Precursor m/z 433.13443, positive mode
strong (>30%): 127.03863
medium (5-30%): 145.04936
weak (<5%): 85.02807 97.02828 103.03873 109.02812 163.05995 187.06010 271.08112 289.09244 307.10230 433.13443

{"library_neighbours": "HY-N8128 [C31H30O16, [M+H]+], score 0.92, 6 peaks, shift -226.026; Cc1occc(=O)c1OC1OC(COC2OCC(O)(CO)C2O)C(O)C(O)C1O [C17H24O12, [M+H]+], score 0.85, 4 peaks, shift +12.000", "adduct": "[M+H]+", "neutral_mass": "432.1268", "candidate_formulas": "C18H24O12 (+0.9 ppm), C23H17F5N2O (+2.4 ppm), C22H23Cl2FN4 (-2.8 ppm); 128 CHNOPSFCl formulas within 5 ppm", "formula": "C18H24O12", "smiles": "Cc1occc(=O)c1OC1OC(COC(=O)CC(C)(O)CC(=O)O)C(O)C(O)C1O", "name": "Licoagroside B", "instrument": "Orbitrap ID-X", "collision_energy": "15% (normalized)"}
